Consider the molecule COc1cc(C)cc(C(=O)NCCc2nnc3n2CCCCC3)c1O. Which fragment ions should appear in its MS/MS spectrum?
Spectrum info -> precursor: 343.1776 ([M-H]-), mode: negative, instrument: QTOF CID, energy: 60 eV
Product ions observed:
strong (>30%): 166.051 165.044 123.045 122.038
medium (5-30%): 327.147 192.067 148.041 121.029
